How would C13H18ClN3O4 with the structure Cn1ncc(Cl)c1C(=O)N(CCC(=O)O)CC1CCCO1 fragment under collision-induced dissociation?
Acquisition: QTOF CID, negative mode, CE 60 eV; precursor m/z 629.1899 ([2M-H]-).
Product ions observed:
mz,intensity
87.995,7
115.006,14
115.012,2
203.118,2
230.093,100
Collision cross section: 240.4
